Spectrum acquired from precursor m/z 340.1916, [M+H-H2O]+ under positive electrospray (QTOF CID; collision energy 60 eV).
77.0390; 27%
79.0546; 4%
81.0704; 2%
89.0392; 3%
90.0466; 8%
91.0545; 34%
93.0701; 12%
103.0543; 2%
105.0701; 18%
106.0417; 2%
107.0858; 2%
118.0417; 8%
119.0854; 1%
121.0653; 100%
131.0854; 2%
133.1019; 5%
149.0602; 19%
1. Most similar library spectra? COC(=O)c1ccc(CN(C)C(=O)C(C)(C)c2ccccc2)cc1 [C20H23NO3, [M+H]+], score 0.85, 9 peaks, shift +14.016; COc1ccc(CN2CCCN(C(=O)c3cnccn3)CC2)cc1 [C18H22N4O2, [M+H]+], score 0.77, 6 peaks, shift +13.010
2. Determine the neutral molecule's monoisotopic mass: 357.1940
3. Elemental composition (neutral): C21H27NO4
4. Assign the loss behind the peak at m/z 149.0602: C12H17NO
5. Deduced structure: COC(=O)c1ccc(CNC(=O)CC23CC4CC(CC(O)(C4)C2)C3)cc1
